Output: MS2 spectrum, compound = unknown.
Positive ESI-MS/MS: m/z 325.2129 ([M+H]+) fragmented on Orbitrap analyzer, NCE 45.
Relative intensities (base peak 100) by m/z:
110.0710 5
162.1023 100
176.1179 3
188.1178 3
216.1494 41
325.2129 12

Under [M+H]+, neutral M equals 325.2129 - 1.0073 = 324.2056 Da.
5 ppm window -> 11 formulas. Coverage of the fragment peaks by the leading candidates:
C18H24N6 -1.9 ppm, 100%
C17H28N2O4 +2.2 ppm, 0%
C20H27F3 -2.7 ppm, 0%
Result: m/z 162.1023 explained (C9H12N3+, C18H24N6); not explained (C20H27F3).
Chosen: C18H24N6. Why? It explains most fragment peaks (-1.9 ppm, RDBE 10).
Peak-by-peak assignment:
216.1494 C13H18N3+, loss of C5H7N3
188.1178 C11H14N3+, loss of C7H11N3
176.1179 C10H14N3+, loss of C8H11N3
162.1023 C9H12N3+, loss of C9H13N3
110.0710 C5H8N3+, loss of C13H17N3
Final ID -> C1(Nc2cc(C)ncn2)CCN(c2ncnc3c2CCCC3)CC1 | C18H24N6
